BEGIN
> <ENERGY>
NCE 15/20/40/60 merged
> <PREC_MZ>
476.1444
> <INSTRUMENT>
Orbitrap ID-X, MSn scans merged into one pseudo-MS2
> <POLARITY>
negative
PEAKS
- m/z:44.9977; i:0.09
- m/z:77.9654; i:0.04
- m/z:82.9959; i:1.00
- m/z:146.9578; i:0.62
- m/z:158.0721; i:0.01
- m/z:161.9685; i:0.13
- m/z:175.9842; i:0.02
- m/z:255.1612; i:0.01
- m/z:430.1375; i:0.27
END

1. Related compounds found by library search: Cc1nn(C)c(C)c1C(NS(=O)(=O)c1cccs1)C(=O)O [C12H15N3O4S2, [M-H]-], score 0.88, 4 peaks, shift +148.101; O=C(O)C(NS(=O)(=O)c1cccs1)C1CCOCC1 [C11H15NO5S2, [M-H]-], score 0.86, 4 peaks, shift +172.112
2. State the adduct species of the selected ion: [M+HCOO]-
3. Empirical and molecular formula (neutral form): C20H25N5O2S2
4. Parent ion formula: C21H26N5O4S2-
5. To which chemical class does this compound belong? Pyridines and derivatives
6. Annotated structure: O=S(=O)(c1cccs1)N1CCCC2(C1)Nc1cccnc1N=C2NC1CCCC1
7. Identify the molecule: (Chimeric precursor selection)
